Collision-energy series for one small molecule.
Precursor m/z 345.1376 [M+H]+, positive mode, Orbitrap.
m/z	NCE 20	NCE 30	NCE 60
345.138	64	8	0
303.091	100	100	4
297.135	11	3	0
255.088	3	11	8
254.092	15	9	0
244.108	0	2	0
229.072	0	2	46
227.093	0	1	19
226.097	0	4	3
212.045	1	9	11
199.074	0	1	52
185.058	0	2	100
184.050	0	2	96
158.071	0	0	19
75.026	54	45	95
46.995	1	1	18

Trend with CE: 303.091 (C14H15N4O2S+) dominant early, 185.058 (C10H7N3O+) dominant late.
{"fragments": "303.091 C14H15N4O2S+; 297.135 C16H17N4O2+; 255.088 C13H11N4O2+; 254.092 C14H12N3O2+; 229.072 C11H9N4O2+; 227.093 C12H11N4O+; 212.045 C11H6N3O2+; 199.074 C11H9N3O+", "formula": "C17H20N4O2S", "smiles": "CSCCNC(=O)c1cc(-c2ccco2)nc2c1cnn2C(C)C"}
